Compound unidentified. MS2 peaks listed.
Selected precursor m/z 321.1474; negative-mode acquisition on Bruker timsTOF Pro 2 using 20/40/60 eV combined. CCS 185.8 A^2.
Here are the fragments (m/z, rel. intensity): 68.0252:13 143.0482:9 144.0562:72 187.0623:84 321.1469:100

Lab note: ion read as [M-H]-, so M = 321.1474 + 1.0073 = 322.1547 Da.
40 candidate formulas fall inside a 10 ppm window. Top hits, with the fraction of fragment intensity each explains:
C17H18N6O +1.5 ppm, 100%
C14H19FN6O2 -2.1 ppm, 100%
C16H22N2O5 +5.6 ppm, 100%
The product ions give C17H18N6O and C16H22N2O5 the same support; formula: C17H18N6O (+1.5 ppm, RDBE 12).
Fragments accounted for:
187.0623 C9H7N4O-, loss of C8H10N2
144.0562 C8H6N3-, loss of C9H11N3O
68.0252 C2H2N3-, loss of C15H15N3O
Annotated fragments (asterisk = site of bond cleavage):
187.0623 *NC(=O)c1ccc(-n2cncn2)cc1
144.0562 *c1ccc(-n2cncn2)cc1
68.0252 *n1cncn1
Note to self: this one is Cn1ncc2c1CCCC2NC(=O)c1ccc(-n2cncn2)cc1, C17H18N6O.
